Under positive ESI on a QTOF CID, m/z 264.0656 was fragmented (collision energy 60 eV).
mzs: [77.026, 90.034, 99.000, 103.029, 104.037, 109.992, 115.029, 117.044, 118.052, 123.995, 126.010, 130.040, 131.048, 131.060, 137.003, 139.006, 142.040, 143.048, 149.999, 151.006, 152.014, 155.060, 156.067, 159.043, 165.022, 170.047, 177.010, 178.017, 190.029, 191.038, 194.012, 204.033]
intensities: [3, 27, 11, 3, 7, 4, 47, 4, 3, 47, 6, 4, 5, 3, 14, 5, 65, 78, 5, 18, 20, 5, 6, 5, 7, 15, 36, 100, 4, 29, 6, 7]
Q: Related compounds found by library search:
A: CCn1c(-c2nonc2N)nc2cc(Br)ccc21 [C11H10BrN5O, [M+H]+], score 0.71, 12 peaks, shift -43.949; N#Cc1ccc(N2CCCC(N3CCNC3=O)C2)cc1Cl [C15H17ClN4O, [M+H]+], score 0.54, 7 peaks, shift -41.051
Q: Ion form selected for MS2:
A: [M+H]+
Q: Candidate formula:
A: C11H10ClN5O
Q: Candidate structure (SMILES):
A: CCn1c(-c2nonc2N)nc2ccc(Cl)cc21
